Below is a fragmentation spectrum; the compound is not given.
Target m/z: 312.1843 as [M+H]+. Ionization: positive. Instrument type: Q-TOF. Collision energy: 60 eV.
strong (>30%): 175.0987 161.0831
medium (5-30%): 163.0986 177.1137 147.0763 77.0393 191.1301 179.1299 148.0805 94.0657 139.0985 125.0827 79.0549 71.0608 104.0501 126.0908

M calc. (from [M+H]+): 312.1843 - 1.0073 = 311.1770 Da
Of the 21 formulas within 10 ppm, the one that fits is C14H22FN5O2 (+4.1 ppm, RDBE 6).
Diagnostic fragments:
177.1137 C9H13N4+, loss of C5H10FNO2
126.0908 C7H12NO+, loss of C7H11FN4O
125.0827 C5H9N4+, loss of C9H14FNO2
104.0501 C4H7FNO+, loss of C10H16N4O
94.0657 C6H8N+, loss of C8H15FN4O2
Annotated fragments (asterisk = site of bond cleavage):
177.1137 *C1CC(c2nnc(N(C)C)[nH]2)CC1*
125.0827 *C(*)c1nnc(N(C)C)[nH]1
104.0501 *NC(=O)C1(F)CC1
With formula C14H22FN5O2, the structure that explains the spectrum is C1(c2nnc(N(C)C)[nH]2)CC(O)C(CNC(=O)C2(F)CC2)C1.
